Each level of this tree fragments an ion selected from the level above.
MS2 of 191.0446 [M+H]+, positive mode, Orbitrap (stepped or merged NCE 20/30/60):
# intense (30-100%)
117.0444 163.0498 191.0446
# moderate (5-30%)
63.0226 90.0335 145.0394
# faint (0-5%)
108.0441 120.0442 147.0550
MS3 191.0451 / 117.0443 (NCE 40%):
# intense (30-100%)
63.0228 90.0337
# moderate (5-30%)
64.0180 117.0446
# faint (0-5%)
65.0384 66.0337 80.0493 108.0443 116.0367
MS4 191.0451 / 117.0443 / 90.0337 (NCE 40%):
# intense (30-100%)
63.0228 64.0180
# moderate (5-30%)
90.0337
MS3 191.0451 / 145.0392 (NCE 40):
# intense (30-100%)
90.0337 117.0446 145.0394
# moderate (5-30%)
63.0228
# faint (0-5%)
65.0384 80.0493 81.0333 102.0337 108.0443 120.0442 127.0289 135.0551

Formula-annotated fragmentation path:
C9H7N2O3+, minus C2H2O3 gives C7H5N2+, minus CHN gives C6H4N+
C9H7N2O3+, minus CH2O2 gives C8H5N2O+
Formula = C9H6N2O3
Smiles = c1c[nH]c(=O)c2ccc(C(=O)O)nc12
